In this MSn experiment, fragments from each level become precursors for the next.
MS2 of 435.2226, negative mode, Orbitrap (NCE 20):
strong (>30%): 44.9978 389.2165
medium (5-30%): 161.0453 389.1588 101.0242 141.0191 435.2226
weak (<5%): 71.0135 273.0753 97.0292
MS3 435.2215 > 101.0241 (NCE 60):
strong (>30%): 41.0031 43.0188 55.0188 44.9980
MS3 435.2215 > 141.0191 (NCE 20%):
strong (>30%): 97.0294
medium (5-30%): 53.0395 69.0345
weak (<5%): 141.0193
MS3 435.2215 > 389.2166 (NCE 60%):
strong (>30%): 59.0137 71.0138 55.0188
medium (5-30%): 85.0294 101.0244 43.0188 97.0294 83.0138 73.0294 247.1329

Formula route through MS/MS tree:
C20H35O10- -(C16H30O7)-> C4H5O3-
C20H35O10- -(C14H30O6)-> C6H5O4-
C20H35O10- -(CH2O2)-> C19H33O8-
Ion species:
[M+HCOO]-
Based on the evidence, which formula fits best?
C19H34O8
So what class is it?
Terpene glycosides
Canonical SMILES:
CC(O)C=CC1C(C)C(OC2OC(CO)C(O)C(O)C2O)C(O)CC1(C)C
